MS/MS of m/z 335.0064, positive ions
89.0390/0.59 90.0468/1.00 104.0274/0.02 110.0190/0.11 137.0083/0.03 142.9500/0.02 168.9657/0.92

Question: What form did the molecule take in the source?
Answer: [M+H]+
Question: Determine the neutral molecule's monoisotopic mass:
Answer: 333.9987
Question: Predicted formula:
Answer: C11H15BrN2O3S
Question: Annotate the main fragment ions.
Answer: 168.9657 C7H6Br+, 110.0190 C6H6S+, 90.0468 C7H6+, 89.0390 C7H5+
Question: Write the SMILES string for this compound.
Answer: CNC(=O)C(C)NS(=O)(=O)c1ccc(Br)cc1C
Question: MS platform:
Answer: Bruker timsTOF Pro 2
Question: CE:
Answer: 60 eV
Question: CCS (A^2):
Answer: 166.2
